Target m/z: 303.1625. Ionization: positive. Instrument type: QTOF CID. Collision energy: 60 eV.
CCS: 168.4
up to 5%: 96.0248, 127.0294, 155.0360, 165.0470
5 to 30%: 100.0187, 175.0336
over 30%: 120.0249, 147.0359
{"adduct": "[M+H]+", "formula": "C16H19FN4O", "smiles": "CC(N)C1CCCN(C(=O)c2cc(F)cc3nccnc23)C1"}
